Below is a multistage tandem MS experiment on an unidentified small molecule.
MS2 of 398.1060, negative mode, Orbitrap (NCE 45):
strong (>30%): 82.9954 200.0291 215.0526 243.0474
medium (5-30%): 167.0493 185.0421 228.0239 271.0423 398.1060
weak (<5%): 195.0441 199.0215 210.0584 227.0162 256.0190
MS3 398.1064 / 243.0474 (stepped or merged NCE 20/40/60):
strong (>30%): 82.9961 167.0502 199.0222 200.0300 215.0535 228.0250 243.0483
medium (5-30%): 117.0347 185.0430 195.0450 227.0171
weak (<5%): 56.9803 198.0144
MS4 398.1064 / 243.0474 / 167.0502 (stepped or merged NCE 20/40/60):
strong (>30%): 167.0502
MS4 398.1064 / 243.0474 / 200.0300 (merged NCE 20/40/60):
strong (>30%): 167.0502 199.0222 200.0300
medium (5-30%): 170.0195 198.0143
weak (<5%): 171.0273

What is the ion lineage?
C21H20NO5S-, minus C7H9NO3 gives C14H11O2S-, minus C2H3O gives C12H8OS-
Identify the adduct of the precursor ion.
[M-H]-
From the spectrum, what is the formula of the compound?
C21H21NO5S
Canonical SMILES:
COc1cccc(C2C(C(=O)c3cccs3)=C(O)C(=O)N2CC2CCCO2)c1
